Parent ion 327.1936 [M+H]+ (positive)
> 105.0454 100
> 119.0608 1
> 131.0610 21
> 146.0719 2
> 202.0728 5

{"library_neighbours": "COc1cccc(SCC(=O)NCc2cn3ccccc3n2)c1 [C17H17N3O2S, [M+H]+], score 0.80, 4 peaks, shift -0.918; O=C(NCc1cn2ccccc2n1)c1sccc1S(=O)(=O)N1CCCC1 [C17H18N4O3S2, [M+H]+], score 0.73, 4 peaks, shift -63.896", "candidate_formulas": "C15H31ClO5 (+1.0 ppm), C17H22N6O (+2.5 ppm), C14H28F2N2O2S (+7.3 ppm); 33 CHNOPSFCl formulas within 10 ppm", "formula": "C17H22N6O", "smiles": "O=C(NCc1nnc(-c2ccncc2)[nH]1)N1CC2(CCCCC2)C1", "instrument": "Bruker timsTOF Pro 2", "collision_energy": "60 eV", "ccs": "193.0"}
